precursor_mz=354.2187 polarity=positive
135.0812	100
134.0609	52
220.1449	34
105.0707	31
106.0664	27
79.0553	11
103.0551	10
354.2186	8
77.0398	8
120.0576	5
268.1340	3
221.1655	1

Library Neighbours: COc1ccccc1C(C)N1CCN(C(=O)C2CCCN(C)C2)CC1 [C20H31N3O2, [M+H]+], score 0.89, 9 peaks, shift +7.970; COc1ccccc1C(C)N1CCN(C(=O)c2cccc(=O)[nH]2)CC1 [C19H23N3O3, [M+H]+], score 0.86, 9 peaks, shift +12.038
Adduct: [M+H]+
Candidate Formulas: C11H28FN9OS (-2.1 ppm), C20H32ClNO2 (-2.1 ppm), C21H27N3O2 (+3.1 ppm), C16H33FNO4P (-4.8 ppm), C14H32FN5S2 (+8.8 ppm); 30 CHNOPSFCl formulas within 10 ppm
Formula: C21H27N3O2
Smiles: COc1ccccc1C(C)N1CCN(C(=O)c2cc[nH]c2C2CC2)CC1
Instrument: Bruker timsTOF Pro 2
Collision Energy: 20/40/60 eV combined
Ccs: 189.8
